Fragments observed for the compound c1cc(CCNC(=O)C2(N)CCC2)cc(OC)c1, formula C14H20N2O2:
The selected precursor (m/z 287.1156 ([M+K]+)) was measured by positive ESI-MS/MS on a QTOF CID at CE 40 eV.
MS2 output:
{"productMz": [134.060, 147.056, 157.077, 159.056, 173.073, 175.087, 185.072, 203.082], "y": [2, 26, 3, 10, 2, 19, 100, 44], "annotation": ["C8H8NO+", "", "C10H9N2+", "", "", "C10H11N2O+", "C11H9N2O+", "C11H11N2O2+"]}
